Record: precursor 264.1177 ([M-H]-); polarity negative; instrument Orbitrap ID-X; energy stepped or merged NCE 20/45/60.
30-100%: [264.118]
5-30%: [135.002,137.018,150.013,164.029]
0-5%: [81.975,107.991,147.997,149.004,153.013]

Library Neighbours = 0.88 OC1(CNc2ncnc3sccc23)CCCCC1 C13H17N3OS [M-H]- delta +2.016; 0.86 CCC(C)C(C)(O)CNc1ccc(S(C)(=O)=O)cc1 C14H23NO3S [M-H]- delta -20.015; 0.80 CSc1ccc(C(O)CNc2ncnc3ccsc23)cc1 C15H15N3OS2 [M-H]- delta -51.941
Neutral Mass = 265.1249
Candidate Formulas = C13H19N3OS (+0.4 ppm), C12H21ClFNO2 (+1.9 ppm), C11H21FNO3P (+2.5 ppm), C10H20FN3O2S (-4.0 ppm); 6 CHNOPSFCl formulas within 5 ppm
Formula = C13H19N3OS
Fragments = 164.029 C7H6N3S-; 150.013 C6H4N3S-; 137.018 C6H5N2S-; 135.002 C6H3N2S-
Name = 4,4-dimethyl-1-({thieno[3,2-d]pyrimidin-4-yl}amino)pentan-2-ol
Smiles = CC(C)(C)CC(O)CNc1ncnc2ccsc12
